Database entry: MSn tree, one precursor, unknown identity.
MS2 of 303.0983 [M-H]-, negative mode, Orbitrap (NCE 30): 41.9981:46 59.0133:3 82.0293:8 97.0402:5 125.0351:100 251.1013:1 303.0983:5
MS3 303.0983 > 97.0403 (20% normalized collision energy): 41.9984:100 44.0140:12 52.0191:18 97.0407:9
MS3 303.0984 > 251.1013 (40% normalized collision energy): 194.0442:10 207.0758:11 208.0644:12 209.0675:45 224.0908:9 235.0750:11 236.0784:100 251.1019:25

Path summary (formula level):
C15H15N2O5- -(C11H10O4)-> C4H5N2O-
What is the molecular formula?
C15H16N2O5
Compound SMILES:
COc1cccc(C(CC(=O)O)NC(=O)c2ncoc2C)c1
